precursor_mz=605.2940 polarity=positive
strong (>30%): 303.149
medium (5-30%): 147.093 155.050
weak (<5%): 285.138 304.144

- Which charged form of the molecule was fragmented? [2M+H]+
- Anyone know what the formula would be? C20H18N2O
- What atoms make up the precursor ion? C40H37N4O2+
- Can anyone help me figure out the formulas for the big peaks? 303.149 C20H19N2O+, 155.050 C11H7O+, 147.093 C9H11N2+
- Identify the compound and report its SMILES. O=C(c1ccc2ccccc2c1)N1CCCC1c1cccnc1
- Proposed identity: 3-[1-(naphthalene-2-carbonyl)pyrrolidin-2-yl]pyridine
- MS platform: Bruker timsTOF Pro 2
- Collision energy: stepped 20/40/60 eV
- CCS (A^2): 240.2
